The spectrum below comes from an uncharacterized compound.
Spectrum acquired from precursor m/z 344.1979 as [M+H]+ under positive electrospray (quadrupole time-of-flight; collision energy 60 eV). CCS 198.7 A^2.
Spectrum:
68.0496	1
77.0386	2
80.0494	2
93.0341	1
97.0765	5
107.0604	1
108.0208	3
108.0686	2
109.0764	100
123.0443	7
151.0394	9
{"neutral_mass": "343.1896", "precursor_ion": "C19H26N3O3+", "fragments": "151.0394 C8H7O3+, 123.0443 C7H7O2+, 109.0764 C6H9N2+, 97.0765 C5H9N2+", "formula": "C19H25N3O3", "rdbe": "9", "smiles": "O=C(NCc1cnn(C)c1C)c1ccc(OC)c(OC2CCCC2)c1", "name": "3-(cyclopentyloxy)-N-[(1,5-dimethyl-1H-pyrazol-4-yl)methyl]-4-methoxybenzamide"}
